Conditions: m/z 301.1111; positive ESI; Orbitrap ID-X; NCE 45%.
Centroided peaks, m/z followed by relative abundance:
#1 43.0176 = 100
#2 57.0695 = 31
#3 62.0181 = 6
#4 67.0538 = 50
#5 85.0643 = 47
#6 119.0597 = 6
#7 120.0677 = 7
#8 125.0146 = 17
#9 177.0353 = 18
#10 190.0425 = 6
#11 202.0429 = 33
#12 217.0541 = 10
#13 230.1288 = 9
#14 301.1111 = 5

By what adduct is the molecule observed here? [M+H]+
What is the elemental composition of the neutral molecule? C15H16N4OS
Q: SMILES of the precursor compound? c1(SCC#N)nc(NCC2CCCO2)c2ccccc2n1
What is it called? 2-[4-(oxolan-2-ylmethylamino)quinazolin-2-yl]sulfanylacetonitrile
